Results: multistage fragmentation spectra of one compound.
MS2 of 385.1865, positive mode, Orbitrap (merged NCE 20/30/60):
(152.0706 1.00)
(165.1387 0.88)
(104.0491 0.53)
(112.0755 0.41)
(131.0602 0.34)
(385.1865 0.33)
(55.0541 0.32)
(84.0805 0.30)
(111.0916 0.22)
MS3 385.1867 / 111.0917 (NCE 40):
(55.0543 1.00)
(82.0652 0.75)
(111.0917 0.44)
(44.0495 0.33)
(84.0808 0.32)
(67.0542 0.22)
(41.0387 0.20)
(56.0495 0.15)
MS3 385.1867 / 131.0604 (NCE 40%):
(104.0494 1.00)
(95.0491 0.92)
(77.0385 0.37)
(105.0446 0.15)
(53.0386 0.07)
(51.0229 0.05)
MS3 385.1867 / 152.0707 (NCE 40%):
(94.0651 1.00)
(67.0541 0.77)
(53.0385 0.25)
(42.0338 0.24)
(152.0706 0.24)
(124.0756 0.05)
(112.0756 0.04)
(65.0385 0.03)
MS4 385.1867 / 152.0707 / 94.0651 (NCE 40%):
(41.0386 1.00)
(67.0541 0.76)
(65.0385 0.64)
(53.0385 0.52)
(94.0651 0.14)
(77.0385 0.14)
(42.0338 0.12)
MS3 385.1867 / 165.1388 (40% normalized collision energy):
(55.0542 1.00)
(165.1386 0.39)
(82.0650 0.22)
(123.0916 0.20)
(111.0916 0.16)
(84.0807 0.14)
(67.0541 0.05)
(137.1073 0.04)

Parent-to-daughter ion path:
C20H25N4O4+, minus C14H14N2O4 gives C6H11N2+
C20H25N4O4+, minus C12H18N2O4 gives C8H7N2+
C20H25N4O4+, minus C12H15N3O2 gives C8H10NO2+, minus C2H2O2 gives C6H8N+
C20H25N4O4+, minus C10H8N2O4 gives C10H17N2+
Question: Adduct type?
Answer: [M+H]+
Question: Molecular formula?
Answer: C20H24N4O4
Question: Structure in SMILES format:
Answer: O=C(NCC1CC1)C1CCCN(C(=O)Cn2nc(-c3ccccc3)oc2=O)C1
